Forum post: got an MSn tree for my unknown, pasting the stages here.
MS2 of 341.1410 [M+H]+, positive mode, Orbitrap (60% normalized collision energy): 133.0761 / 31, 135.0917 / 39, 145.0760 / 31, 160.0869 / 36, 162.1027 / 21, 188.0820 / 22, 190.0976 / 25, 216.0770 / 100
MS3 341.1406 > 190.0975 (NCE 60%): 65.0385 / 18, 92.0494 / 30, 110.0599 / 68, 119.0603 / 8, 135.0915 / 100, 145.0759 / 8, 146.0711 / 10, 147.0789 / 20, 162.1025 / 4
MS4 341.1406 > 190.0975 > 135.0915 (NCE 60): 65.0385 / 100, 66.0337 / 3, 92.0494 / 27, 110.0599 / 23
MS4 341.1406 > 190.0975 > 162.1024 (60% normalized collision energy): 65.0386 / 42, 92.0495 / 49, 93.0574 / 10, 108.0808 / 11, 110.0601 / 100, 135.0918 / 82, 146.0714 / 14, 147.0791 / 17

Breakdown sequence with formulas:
C18H18FN4O2+ -(C8H6FNO)-> C10H12N3O+ -(C2HNO)-> C8H11N2+
C18H18FN4O2+ -(C8H6FNO)-> C10H12N3O+ -(CO)-> C9H12N3+
{"formula": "C18H17FN4O2", "smiles": "Cc1ccn2c(=O)c(NC(=O)Nc3ccc(C)c(F)c3)c(C)nc2c1"}
